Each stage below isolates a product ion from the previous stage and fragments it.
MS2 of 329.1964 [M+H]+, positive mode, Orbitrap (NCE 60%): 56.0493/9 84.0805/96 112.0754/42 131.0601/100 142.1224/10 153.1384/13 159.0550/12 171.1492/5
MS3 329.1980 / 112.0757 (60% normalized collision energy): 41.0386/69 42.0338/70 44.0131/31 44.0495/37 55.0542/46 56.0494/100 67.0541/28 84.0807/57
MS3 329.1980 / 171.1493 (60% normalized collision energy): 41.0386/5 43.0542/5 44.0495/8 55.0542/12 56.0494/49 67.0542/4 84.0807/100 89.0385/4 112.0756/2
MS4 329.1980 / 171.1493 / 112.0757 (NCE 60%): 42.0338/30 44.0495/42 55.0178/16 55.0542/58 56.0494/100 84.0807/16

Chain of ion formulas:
C18H25N4O2+, minus C12H15N3O gives C6H10NO+
C18H25N4O2+, minus C9H6N2O gives C9H19N2O+, minus C3H9N gives C6H10NO+
State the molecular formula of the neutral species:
C18H24N4O2
Give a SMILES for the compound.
c1c(CC(=O)N2CCCC(C(=O)NCCC)C2)ccc2cn[nH]c12
